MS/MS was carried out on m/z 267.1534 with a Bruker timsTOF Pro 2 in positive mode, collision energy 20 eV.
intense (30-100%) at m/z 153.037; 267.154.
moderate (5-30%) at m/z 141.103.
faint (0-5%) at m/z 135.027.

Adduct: [M+H]+
Candidate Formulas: C9H17F3N6 (-2.1 ppm), C14H22N2OS (+3.2 ppm), C7H19FN8S (+8.9 ppm); 15 CHNOPSFCl formulas within 10 ppm
Formula: C14H22N2OS
Fragments: 153.037 C8H9OS+, 141.103 C7H13N2O+, 135.027 C8H7S+
Smiles: CNCC1CCN(C(=O)c2sccc2C(C)C)C1
